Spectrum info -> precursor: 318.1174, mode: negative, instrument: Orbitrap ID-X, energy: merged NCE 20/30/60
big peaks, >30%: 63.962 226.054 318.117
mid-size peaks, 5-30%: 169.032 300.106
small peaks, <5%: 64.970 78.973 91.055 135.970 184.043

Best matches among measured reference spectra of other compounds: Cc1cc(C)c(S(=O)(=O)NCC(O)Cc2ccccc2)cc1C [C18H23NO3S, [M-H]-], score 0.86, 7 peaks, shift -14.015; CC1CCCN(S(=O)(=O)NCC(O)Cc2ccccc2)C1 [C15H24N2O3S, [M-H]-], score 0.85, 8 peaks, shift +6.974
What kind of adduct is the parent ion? [M-H]-
Neutral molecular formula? C17H21NO3S
For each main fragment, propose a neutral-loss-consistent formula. 300.106 C17H18NO2S-, 226.054 C10H12NO3S-, 184.043 C8H10NO2S-, 169.032 C8H9O2S-, 63.962 O2S-
Neutral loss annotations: H2O (water) to 300.106, C7H8 (toluene) to 226.054
Structural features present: alcohol; sulfonamide; benzene ring
Proposed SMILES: Cc1cccc(CS(=O)(=O)NCC(O)Cc2ccccc2)c1
